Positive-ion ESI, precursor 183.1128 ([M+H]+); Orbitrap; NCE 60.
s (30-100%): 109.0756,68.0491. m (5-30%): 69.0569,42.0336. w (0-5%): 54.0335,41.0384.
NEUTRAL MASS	182.1055
PRECURSOR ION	C9H15N2O2+
FORMULA	C9H14N2O2
RDBE	4
GROUPS	carboxylic acid; pyrazole
SMILES	Cc1n[nH]c(C)c1CC(C)C(=O)O
NAME	3-(3,5-dimethyl-1H-pyrazol-4-yl)-2-methylpropanoic acid
